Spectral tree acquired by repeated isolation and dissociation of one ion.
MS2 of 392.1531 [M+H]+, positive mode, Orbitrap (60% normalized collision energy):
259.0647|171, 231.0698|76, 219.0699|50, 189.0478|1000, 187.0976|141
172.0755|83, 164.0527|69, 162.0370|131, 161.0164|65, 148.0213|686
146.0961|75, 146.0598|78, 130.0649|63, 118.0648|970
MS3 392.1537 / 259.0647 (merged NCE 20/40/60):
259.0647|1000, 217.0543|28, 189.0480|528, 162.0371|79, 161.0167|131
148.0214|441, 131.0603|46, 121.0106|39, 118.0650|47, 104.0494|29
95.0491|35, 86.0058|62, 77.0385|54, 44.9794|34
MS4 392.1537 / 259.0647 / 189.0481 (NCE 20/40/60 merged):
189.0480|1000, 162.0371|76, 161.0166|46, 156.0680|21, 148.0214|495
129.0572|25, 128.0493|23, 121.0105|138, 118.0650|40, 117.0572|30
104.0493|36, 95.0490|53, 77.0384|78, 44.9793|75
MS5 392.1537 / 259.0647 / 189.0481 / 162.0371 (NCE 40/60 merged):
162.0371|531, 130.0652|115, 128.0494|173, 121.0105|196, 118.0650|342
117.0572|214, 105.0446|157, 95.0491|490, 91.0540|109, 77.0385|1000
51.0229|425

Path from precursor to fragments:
C21H22N5OS+, minus C9H11N gives C12H11N4OS+
formula: C21H21N5OS
smiles: c1cccc(N2CCn3c(SCC(=O)N4CCCc5ccccc54)nnc32)c1
